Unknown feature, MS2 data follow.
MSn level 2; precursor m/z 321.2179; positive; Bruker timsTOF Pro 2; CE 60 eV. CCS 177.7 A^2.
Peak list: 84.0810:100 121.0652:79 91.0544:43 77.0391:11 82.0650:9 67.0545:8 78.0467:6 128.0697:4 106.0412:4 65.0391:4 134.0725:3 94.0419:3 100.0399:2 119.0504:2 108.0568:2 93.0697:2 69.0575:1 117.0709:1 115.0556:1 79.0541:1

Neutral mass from [M+H]+: 321.2179 - 1.0073 = 320.2106 Da.
Against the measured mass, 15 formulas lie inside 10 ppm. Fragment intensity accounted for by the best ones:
C18H28N2O3 +2.0 ppm, 100%
C16H25FN6 -5.8 ppm, 68%
C11H25FN8O2 +6.8 ppm, 54%
Since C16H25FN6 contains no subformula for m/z 128.0697, and C18H28N2O3 yields C6H10NO2+, the latter is preferred.
C18H28N2O3 (+2.0 ppm, RDBE 6) gives the best fit to the product ions.
Given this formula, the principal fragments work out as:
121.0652 C8H9O+, loss of C10H20N2O2
91.0544 C7H7+, loss of C11H22N2O3; benzyl/tropylium
84.0810 C5H10N+, loss of C13H19NO3; tetrahydropyridinium (piperidine type)
82.0650 C5H8N+, loss of C13H21NO3
78.0467 C6H6+, loss of C12H23N2O3
77.0391 C6H5+, loss of C12H24N2O3; phenyl
67.0545 C5H7+, loss of C13H22N2O3
The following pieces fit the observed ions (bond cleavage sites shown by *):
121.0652 *Cc1cccc(OC)c1
91.0544 *Cc1cccc(*)c1
84.0810 *C1CCN(*)CC1
82.0650 *C1CCN(*)CC1
It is 4-ethoxy-N-[1-(3-methoxyphenyl)propan-2-yl]piperidine-1-carboxamide, C18H28N2O3; SMILES string CCOC1CCN(C(=O)NC(C)Cc2cccc(OC)c2)CC1.
Mirror-image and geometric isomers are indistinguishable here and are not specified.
